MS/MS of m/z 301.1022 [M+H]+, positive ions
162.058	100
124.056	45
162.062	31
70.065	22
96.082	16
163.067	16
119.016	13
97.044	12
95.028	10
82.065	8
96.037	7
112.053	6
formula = C13H17FN2O3S
smiles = CN(CC(=O)Nc1cccc(F)c1)C1CCS(=O)(=O)C1
instrument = Bruker timsTOF Pro 2
collision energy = 60 eV
ccs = 167.7
